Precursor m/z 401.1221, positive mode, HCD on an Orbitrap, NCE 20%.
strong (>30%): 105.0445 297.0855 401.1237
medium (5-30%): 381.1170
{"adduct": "[M+H]+", "candidate_formulas": "C20H15F3N4O2 (+0.3 ppm), C10H22ClFN10S2 (+1.3 ppm), C17H25ClN4OS2 (-2.5 ppm); 96 CHNOPSFCl formulas within 5 ppm", "formula": "C20H15F3N4O2", "precursor_ion": "C20H16F3N4O2+", "neutral_losses": "FH (hydrogen fluoride) to 381.1170", "smiles": "CC(=O)C1=C(C)N(c2cccc(C(F)(F)F)c2)C(=O)NC1c1ccc(C#N)nc1"}
